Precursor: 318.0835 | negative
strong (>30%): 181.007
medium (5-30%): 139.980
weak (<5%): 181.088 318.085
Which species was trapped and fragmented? [M-H]-
Formula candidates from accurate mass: C14H14FN5OS (+1.5 ppm), C10H19F2NO6S (+2.1 ppm), C7H19Cl2N7O3 (-5.8 ppm), C8H19ClFN5O3S (+8.3 ppm); 57 CHNOPSFCl formulas within 10 ppm
Q: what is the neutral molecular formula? C14H14FN5OS
Structure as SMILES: c1cc(F)ccc1C(CC)Sc1nnc2nc(O)c(C)nn12
Instrument: Bruker timsTOF Pro 2
Which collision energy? stepped 20/40/60 eV
Collision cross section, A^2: 172.9
